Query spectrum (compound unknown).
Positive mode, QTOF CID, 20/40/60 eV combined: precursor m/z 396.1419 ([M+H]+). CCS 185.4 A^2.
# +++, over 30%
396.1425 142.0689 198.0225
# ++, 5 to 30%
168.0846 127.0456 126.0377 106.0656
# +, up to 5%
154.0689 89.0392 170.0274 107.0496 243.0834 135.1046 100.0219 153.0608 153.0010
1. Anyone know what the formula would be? C18H25N3O3S2
2. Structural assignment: c1(C(C)C)nc(C)c(C(C)N(C)C(=O)c2cc(S(N)(=O)=O)ccc2C)s1
3. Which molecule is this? N,2-dimethyl-N-{1-[4-methyl-2-(propan-2-yl)-1,3-thiazol-5-yl]ethyl}-5-sulfamoylbenzamide
